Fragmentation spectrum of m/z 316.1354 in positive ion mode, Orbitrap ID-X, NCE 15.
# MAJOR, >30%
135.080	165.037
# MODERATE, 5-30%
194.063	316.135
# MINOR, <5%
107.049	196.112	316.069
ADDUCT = [M+H]+
FORMULA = C18H21NO2S
SMILES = s1c(C(=O)NCc2ccc(OCC)cc2)cc2c1CCCC2
